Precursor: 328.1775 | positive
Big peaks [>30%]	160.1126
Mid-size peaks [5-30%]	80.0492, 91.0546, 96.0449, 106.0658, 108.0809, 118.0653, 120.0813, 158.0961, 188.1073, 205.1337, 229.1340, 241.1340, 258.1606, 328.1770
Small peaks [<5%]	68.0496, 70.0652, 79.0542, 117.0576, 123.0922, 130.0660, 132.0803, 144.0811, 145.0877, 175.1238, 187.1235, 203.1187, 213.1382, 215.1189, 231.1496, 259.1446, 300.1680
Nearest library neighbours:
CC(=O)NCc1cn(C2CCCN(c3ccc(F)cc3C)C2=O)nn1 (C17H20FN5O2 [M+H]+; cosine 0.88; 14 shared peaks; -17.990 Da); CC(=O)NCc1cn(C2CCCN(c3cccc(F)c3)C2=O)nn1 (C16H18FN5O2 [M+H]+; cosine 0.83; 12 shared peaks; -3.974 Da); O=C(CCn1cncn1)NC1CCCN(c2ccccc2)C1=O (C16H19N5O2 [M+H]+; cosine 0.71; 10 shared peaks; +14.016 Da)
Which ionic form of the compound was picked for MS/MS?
[M+H]+
Molecular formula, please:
C17H21N5O2
Elemental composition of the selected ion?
C17H22N5O2+
Unsaturation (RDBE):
10
Present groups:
amide, lactam, benzene ring
Elucidated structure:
CC(=O)NCc1cn(C2CCCN(c3ccc(C)cc3)C2=O)nn1
Instrument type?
Bruker timsTOF Pro 2
CE:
stepped 20/40/60 eV
Collision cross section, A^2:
184.2
